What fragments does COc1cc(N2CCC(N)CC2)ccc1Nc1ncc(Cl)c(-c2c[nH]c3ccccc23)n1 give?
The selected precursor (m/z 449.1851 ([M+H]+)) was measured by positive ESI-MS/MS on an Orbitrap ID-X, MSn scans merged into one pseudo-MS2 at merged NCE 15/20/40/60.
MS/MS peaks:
+++ > 30 %: 449.1841 [C24H26ClN6O+]
++ 5–30 %: 55.0542 [C4H7+]; 173.0836; 174.0914 [C11H12NO+]; 188.1070 [C12H14NO+]; 203.0372; 244.0515; 319.0749 [C18H12ClN4+]; 346.0856 [C19H13ClN5+]; 372.1009 [C21H15ClN5+]; 400.1327 [C23H19ClN5+]; 432.1565 [C24H23ClN5O+]
+ ≤ 5 %: 160.0758 [C10H10NO+]; 172.0758 [C11H10NO+]; 173.1073 [C11H13N2+]; 189.1148; 245.0592 [C12H10ClN4+]; 246.0431 [C12H9ClN3O+]; 388.0954 [C21H15ClN5O+]; 402.1119 [C22H17ClN5O+]
